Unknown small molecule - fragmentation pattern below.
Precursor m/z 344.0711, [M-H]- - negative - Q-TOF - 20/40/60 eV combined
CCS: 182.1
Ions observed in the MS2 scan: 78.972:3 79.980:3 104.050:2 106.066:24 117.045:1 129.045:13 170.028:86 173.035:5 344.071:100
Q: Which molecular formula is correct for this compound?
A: C16H15N3O4S
Q: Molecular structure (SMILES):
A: Cc1ccc(S(=O)(=O)NCc2nc3cc(C(=O)O)ccc3[nH]2)cc1
